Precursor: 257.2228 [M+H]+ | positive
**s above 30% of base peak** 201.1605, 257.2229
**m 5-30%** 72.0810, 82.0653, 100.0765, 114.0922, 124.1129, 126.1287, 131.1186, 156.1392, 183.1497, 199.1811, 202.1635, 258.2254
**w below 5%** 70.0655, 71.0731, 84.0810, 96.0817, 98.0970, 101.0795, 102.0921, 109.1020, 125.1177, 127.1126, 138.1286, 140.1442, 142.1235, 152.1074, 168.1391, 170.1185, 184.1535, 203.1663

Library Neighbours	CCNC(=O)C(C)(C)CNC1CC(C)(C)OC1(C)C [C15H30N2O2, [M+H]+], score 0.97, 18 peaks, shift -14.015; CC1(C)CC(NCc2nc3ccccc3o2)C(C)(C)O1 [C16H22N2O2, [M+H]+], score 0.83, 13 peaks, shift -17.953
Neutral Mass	256.2151
Candidate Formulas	C14H28N2O2 (+1.7 ppm)
Formula	C14H28N2O2
Fragments	201.1605 C10H21N2O2+; 183.1497 C10H19N2O+; 126.1287 C8H16N+; 124.1129 C8H14N+; 100.0765 C5H10NO+
Smiles	CNC(=O)C(C)(C)CNC1CC(C)(C)OC1(C)C
Instrument	Bruker timsTOF Pro 2
Collision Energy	20/40/60 eV combined
Ccs	163.7
